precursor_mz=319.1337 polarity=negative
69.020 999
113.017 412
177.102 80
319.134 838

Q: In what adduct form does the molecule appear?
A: [M-H]-
Q: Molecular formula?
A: C14H20N6OS
Q: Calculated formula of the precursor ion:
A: C14H19N6OS-
Q: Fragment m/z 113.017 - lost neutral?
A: C10H14N4O
Q: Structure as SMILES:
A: Cc1cnc(NC(=O)CC2(Cn3cnnn3)CCCCC2)s1
Q: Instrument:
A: Orbitrap ID-X
Q: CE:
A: NCE 20
